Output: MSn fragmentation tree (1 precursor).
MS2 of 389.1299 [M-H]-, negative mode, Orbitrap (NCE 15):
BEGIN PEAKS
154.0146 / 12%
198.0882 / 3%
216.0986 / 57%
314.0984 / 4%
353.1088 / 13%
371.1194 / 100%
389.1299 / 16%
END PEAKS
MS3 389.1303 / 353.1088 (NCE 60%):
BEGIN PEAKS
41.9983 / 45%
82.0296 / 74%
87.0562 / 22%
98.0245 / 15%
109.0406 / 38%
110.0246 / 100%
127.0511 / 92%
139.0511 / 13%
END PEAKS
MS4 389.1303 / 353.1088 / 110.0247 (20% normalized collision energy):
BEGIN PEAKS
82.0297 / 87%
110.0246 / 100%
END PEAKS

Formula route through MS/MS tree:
C14H21N4O9-, minus H4O2 gives C14H17N4O7-, minus C9H13N3O5 gives C5H4NO2-
Question: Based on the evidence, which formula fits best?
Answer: C14H22N4O9
Question: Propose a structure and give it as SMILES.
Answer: CC(N)C(=O)NC(CCC(=O)O)C(=O)NC(CC(=O)O)C(=O)NCC(=O)O
Question: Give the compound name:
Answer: Epitalon
